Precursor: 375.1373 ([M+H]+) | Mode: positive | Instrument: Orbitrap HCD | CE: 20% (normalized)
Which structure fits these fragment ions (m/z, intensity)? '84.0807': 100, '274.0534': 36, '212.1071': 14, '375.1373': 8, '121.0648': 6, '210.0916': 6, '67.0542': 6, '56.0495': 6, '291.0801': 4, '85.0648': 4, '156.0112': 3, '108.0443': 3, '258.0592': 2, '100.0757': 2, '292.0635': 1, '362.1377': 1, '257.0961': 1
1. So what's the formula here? C19H22N2O4S
2. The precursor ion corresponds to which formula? C19H23N2O4S+
3. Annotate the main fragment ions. 291.0801 C14H15N2O3S+; 274.0534 C14H12NO3S+; 212.1071 C14H14NO+; 210.0916 C14H12NO+; 121.0648 C8H9O+; 84.0807 C5H10N+; 67.0542 C5H7+; 56.0495 C3H6N+
4. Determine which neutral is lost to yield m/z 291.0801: C5H8O
5. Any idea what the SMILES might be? c1cc(NC(=O)Cc2ccccc2)ccc1S(=O)(=O)NCC1CCCO1
